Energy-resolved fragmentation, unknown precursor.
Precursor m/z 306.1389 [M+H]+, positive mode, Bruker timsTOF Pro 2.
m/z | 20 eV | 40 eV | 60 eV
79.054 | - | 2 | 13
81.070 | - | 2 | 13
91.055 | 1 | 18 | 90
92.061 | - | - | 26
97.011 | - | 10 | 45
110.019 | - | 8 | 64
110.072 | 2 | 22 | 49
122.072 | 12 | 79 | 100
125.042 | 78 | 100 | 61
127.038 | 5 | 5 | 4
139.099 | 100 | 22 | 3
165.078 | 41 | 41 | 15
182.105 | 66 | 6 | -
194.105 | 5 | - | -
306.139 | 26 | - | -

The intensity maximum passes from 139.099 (C6H11N4+) at low energy to 122.072 (C6H8N3+) at high energy.
FRAGMENTS	182.105 C7H12N5O+, 165.078 C7H9N4O+, 139.099 C6H11N4+, 125.042 C7H9S+, 122.072 C6H8N3+, 110.072 C5H8N3+, 110.019 C6H6S+, 97.011 C5H5S+
FORMULA	C14H19N5OS
NAME	3-[(5-ethylthiophen-2-yl)methyl]-1-({5H,6H,7H-pyrrolo[2,1-c][1,2,4]triazol-3-yl}methyl)urea
SMILES	C(=O)(NCc1ccc(CC)s1)NCc1nnc2n1CCC2
